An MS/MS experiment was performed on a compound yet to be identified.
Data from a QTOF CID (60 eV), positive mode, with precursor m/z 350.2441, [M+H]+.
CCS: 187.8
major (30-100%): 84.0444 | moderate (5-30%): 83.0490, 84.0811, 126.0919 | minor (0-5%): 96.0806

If [M+H]+ is correct, the neutral compound is 350.2441 - 1.0073 = 349.2368 Da.
Elemental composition C19H31N3O3 (+0.8 ppm, RDBE 6), picked from 17 formulas within 10 ppm.
Candidate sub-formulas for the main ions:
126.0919 C7H12NO+, loss of C12H20N2O2
84.0811 C5H10N+, loss of C14H22N2O3; tetrahydropyridinium (piperidine type)
84.0444 C4H6NO+, loss of C15H26N2O2
83.0490 C5H7O+, loss of C14H25N3O2
Fragment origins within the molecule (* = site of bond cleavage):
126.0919 *C1CCC(=O)N1C(C)C
84.0811 *C1CCCN(*)C1
83.0490 *C(=O)C1CC1C
We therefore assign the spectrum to N(C)(C(=O)C1CC1C)C1CCCN(C(=O)C2CCC(=O)N2C(C)C)C1, a compound of formula C19H31N3O3.
